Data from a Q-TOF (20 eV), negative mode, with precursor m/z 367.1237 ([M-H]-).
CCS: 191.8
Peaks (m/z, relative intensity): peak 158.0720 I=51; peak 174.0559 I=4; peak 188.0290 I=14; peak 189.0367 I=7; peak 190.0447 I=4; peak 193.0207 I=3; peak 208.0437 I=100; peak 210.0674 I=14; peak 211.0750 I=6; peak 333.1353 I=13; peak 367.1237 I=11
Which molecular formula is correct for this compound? C19H20N4O2S
Canonical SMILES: COc1ccc(NC(=O)C(C)SCc2nc(N)c3ccccc3n2)cc1
Chemical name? 2-{[(4-aminoquinazolin-2-yl)methyl]sulfanyl}-N-(4-methoxyphenyl)propanamide
